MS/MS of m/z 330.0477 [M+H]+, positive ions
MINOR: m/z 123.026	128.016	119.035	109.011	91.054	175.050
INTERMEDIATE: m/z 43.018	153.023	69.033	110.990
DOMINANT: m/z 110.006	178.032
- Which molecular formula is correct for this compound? C14H11N5OS2
- Total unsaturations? 12
- Does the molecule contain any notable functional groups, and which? thioether; thiophene; imidazole; pyrimidine
- Please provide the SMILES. c1ccsc1-c1nc(CSc2ncnc3nc[nH]c23)c(C)o1
- Instrument: Orbitrap ID-X
- Energy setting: NCE 60%
